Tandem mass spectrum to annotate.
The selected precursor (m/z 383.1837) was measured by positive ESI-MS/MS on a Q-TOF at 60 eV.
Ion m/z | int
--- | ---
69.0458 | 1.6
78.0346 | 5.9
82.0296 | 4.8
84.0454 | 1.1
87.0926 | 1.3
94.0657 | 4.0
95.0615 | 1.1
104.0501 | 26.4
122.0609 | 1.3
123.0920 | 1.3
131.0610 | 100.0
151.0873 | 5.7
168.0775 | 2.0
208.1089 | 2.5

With [M+H]+ as the ion type, we get M = 383.1837 - 1.0073 = 382.1764.
10 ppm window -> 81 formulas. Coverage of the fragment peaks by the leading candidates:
C16H23FN6O4 -0.2 ppm, 100%
C17H27N4O4P -1.5 ppm, 100%
C18H27ClN4O3 -1.9 ppm, 100%
C19H22N6O3 +2.8 ppm, 100%
Tie-break: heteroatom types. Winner C19H22N6O3 (+2.8 ppm, RDBE 12); runner-up C16H23FN6O4 needs more element kinds.
Sub-formulas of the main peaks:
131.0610 C8H7N2+, loss of C11H16N4O3
94.0657 C6H8N+, loss of C13H15N5O3
82.0296 C4H4NO+, loss of C15H19N5O2
78.0346 C5H4N+, loss of C14H19N5O3
Formula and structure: C19H22N6O3; Cn1c(N2CCC(NC(=O)Cc3cnn4ccccc34)C2)cc(=O)n(C)c1=O
Remember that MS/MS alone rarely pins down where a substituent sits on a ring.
